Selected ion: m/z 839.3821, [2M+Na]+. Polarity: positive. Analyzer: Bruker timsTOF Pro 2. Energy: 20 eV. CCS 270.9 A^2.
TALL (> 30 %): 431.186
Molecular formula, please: C23H25FN4O2.
